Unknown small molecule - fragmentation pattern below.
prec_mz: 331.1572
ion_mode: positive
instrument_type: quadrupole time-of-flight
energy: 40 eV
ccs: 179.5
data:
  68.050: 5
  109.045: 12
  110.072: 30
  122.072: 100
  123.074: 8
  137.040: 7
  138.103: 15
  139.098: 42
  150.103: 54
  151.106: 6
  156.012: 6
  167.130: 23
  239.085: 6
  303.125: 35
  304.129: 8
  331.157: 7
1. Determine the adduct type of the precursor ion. [M+H]+
2. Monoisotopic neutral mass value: 330.1492
3. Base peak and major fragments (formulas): 303.125 C15H16FN4O2+, 167.130 C8H15N4+, 150.103 C8H12N3+, 139.098 C6H11N4+, 138.103 C7H12N3+, 122.072 C6H8N3+, 110.072 C5H8N3+, 109.045 C7H6F+
4. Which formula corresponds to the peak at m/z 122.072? C6H8N3+
5. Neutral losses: C2H4 (ethylene) to 303.125
6. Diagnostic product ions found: 109.045 = fluorobenzyl
7. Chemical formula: C17H19FN4O2
8. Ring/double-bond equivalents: 10
9. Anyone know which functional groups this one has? amide; benzene ring; aryl fluoride
10. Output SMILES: Cn1c(CNC(=O)C2Cc3cccc(F)c3O2)nnc1C1CCC1
